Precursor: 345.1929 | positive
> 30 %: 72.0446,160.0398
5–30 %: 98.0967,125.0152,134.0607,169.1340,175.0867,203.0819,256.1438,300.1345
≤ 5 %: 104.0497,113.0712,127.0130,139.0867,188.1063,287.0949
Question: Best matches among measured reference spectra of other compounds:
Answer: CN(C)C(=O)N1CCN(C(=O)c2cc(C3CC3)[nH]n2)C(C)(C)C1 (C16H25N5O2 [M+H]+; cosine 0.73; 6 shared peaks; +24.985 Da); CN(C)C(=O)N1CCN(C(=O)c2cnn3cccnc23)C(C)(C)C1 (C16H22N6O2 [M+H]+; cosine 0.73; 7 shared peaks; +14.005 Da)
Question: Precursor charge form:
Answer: [M+H]+
Question: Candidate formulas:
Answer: C11H30ClN6O2P (0.0 ppm), C18H24N4O3 (+2.3 ppm), C14H28F3N2O2P (+4.6 ppm), C16H21FN8 (-4.9 ppm), C12H29ClN4O5 (+8.6 ppm); 41 CHNOPSFCl formulas within 10 ppm
Question: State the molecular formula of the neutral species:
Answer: C18H24N4O3
Question: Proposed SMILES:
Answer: Cc1ccc2oc(C(=O)N3CCN(C(=O)N(C)C)CC3(C)C)cc2n1
Question: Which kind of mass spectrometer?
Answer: Bruker timsTOF Pro 2
Question: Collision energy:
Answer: 40 eV
Question: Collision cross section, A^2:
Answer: 188.4
